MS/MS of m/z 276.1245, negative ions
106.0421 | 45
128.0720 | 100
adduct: [M-H]-
neutral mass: 277.1314
candidate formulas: C15H19NO4 (+1.3 ppm), C13H24FNS2 (-5.9 ppm), C16H20FNS (+6.2 ppm), C6H18F3N7S (+7.7 ppm); 14 CHNOPSFCl formulas within 10 ppm
formula: C15H19NO4
precursor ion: C15H18NO4-
fragments: 128.0720 C6H10NO2-; 106.0421 C7H6O-
smiles: COc1ccccc1CC(=O)N1CCC(C)(C(=O)O)C1
instrument: Bruker timsTOF Pro 2
collision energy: 40 eV
ccs: 178.6
